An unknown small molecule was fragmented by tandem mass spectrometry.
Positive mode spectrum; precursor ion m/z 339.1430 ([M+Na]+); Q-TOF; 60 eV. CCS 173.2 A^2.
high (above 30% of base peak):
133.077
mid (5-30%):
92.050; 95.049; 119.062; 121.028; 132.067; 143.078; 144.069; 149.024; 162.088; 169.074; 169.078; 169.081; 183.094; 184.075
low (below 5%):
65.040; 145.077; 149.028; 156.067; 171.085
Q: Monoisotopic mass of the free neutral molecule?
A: 316.1535
Q: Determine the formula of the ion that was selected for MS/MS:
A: C16H20N4NaO3+
Q: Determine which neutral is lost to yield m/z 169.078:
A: C5H11N2NaO3
Q: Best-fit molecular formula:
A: C16H20N4O3
Q: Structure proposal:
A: COCCc1noc(CN2CC(C)C(=O)Nc3ccccc32)n1
